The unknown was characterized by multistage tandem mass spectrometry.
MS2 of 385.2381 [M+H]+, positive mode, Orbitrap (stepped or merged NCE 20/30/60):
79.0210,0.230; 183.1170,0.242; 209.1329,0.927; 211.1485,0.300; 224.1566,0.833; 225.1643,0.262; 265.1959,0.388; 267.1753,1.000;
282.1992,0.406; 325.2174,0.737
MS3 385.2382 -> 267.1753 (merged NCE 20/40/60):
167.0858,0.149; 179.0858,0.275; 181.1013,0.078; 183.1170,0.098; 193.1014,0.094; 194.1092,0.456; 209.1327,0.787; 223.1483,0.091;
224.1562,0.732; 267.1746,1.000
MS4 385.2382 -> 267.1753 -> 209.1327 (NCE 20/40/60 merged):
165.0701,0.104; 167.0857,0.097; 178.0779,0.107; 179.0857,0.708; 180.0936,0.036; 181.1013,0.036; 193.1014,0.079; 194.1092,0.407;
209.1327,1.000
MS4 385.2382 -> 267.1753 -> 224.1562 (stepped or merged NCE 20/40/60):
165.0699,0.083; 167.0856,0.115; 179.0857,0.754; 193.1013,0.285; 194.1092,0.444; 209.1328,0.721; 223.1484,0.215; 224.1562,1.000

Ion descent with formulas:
C24H33O4+ -(C5H10O3)-> C19H23O+ -(C3H6O)-> C16H17+
C24H33O4+ -(C5H10O3)-> C19H23O+ -(C2H3O)-> C17H20+
{"formula": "C24H32O4", "smiles": "CC(=O)OC1(C(C)=O)CCC2C3C=C(C)C4=CC(=O)CCC4(C)C3CCC21C", "name": "Megestrol acetate"}
